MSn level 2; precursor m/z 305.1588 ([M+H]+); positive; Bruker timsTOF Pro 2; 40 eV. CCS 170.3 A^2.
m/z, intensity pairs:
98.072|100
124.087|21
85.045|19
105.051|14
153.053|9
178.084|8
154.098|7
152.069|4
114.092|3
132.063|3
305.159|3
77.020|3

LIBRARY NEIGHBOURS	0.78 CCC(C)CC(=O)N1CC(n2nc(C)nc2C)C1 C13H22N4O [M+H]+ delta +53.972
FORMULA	C13H19F3N4O
FRAGMENTS	178.084 C8H11F3N+, 153.053 C6H8F3O+, 152.069 C6H9F3N+, 124.087 C6H10N3+, 114.092 C6H12NO+, 105.051 C5H7F2+, 98.072 C4H8N3+, 85.045 C5H6F+
SMILES	Cc1nc(C)n(C2CN(C(=O)CC(C)(C)C(F)(F)F)C2)n1
